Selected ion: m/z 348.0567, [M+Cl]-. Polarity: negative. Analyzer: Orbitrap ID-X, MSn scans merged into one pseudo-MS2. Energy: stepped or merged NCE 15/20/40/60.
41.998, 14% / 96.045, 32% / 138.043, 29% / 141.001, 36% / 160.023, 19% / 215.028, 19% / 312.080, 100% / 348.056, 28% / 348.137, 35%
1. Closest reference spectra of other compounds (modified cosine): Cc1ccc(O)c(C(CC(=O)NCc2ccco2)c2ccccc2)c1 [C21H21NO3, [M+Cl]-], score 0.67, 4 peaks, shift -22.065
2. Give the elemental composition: C16H15N3O2S
3. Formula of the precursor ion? C16H15ClN3O2S-
4. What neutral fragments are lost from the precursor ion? ClH (hydrogen chloride) to 312.080
5. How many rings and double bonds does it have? 11
6. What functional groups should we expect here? amide, pyridine, thiophene
7. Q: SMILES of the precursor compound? c1c(CNC(=O)c2c(C)noc2C)ccnc1-c1cccs1
